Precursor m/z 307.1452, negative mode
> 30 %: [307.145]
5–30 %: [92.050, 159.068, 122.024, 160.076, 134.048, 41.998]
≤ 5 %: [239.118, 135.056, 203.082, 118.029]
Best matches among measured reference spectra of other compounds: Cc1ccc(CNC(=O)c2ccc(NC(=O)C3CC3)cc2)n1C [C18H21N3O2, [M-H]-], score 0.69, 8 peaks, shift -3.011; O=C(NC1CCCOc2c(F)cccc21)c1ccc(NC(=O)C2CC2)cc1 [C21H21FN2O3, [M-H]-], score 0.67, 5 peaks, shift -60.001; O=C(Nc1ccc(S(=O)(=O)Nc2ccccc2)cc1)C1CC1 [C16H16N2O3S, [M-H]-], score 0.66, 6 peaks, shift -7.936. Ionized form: [M-H]-. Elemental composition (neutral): C19H20N2O2. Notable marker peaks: 41.998 = cyanate. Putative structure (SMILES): CC(NC(=O)c1ccc(NC(=O)C2CC2)cc1)c1ccccc1. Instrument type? Orbitrap ID-X. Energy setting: merged NCE 20/60.
